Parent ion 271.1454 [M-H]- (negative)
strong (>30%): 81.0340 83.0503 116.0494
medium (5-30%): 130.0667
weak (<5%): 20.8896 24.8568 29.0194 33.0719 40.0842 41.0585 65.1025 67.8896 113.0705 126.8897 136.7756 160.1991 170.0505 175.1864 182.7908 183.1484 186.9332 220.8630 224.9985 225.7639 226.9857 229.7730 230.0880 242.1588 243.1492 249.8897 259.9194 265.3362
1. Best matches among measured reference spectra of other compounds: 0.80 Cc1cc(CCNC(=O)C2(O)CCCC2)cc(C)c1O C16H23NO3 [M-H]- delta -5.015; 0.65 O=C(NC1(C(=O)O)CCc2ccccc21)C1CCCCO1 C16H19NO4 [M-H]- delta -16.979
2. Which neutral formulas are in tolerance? C16H20N2O2 (+0.7 ppm), C9H20N8S (-1.8 ppm), C11H23F3N2S (-2.7 ppm), C11H20F4N2O (+5.5 ppm); 14 CHNOPSFCl formulas within 10 ppm
3. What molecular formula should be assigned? C16H20N2O2
4. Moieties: amide; alcohol; benzene ring; indole
5. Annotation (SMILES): O=C(NCCc1c[nH]c2ccccc12)C1(O)CCCC1
6. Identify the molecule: 1-hydroxy-N-[2-(1H-indol-3-yl)ethyl]cyclopentane-1-carboxamide
7. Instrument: Bruker timsTOF Pro 2
8. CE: 60 eV
9. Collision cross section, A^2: 175.7
